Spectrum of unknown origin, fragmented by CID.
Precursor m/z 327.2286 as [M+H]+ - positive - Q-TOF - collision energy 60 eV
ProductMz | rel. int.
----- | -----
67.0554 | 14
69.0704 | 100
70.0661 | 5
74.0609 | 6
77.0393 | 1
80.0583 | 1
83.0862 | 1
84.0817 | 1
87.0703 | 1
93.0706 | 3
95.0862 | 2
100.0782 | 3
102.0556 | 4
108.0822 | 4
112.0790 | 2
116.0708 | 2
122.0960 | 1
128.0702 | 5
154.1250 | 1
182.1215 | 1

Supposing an [M+H]+ ion, M works out to 327.2286 - 1.0073 = 326.2213 Da.
Searched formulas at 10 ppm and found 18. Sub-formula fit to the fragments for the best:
C18H26N6 -1.8 ppm, 82%
C17H30N2O4 +2.3 ppm, 94%
C15H27FN6O -5.3 ppm, 95%
C18H31FN2S +6.5 ppm, 83%
Tie-break: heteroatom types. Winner C17H30N2O4 (+2.3 ppm, RDBE 4); runner-up C15H27FN6O needs more element kinds.
Proposed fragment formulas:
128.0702 C6H10NO2+, loss of C11H21NO2
108.0822 C7H10N+, loss of C10H21NO4
102.0556 C4H8NO2+, loss of C13H23NO2
100.0782 C5H10NO+, loss of C12H21NO3; methylene-morpholinium
74.0609 C3H8NO+, loss of C14H23NO3
70.0661 C4H8N+, loss of C13H23NO4
69.0704 C5H9+, loss of C12H22N2O4
67.0554 C5H7+, loss of C12H24N2O4
Matched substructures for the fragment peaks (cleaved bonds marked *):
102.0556 *CN(C)CC(=O)O
100.0782 *CC1CN(*)CCO1
74.0609 *C(=O)CN(*)C
69.0704 *CC1(*)CCC1
Spectrum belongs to 2-[methyl({4-[1-(2-methylpropyl)cyclobutanecarbonyl]morpholin-2-yl}methyl)amino]acetic acid (C17H30N2O4); structure given as CC(C)CC1(C(=O)N2CCOC(CN(C)CC(=O)O)C2)CCC1.
